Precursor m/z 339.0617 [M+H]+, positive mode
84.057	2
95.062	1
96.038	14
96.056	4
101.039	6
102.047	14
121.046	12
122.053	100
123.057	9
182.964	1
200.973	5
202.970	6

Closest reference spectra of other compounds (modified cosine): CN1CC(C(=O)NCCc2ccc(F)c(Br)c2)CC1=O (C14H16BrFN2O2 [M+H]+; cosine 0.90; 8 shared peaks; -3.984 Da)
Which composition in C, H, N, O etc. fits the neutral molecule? C14H16BrFN4
Which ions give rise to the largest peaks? 122.053 C8H7F+, 121.046 C8H6F+, 96.038 C6H5F+
Mass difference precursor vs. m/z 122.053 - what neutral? C6H10BrN4
Assigned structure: CC(NC1CCc2ncnn2C1)c1ccc(Br)cc1F
MS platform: Bruker timsTOF Pro 2
CE: 60 eV
Collision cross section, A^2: 169.7
